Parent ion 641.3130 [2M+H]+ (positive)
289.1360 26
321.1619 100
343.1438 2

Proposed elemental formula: C17H21FN2O3
Which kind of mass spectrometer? Bruker timsTOF Pro 2
Energy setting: 20 eV
CCS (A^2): 238.6
